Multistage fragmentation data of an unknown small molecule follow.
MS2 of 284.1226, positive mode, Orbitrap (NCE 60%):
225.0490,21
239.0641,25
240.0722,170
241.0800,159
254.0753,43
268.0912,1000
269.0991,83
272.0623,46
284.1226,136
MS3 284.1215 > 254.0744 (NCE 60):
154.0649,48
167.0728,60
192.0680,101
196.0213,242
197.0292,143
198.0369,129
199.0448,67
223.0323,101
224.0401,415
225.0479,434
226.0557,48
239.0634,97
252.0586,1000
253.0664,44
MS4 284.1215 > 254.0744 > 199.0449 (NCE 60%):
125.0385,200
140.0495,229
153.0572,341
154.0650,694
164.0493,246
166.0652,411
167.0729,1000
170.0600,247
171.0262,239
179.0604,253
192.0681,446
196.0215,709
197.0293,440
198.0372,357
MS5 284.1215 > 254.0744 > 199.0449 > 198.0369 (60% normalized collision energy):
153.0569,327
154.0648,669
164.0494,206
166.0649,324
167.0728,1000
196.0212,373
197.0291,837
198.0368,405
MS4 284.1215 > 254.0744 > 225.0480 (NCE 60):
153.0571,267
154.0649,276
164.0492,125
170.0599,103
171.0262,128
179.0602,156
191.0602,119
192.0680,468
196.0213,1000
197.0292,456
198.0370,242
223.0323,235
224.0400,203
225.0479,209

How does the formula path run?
C16H18N3S+ -(C2H6)-> C14H12N3S+ -(CH3N)-> C13H9N2S+
{"adduct": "[M]+", "formula": "C16H18N3S+", "class": "Organoheterocyclic compounds > Benzothiazines", "name": "3-N,3-N,7-N,7-N-tetramethylphenothiazin-5-ium-3,7-diamine", "smiles": "c1c(N(C)C)ccc2nc3ccc(=[N+](C)C)cc-3sc12"}
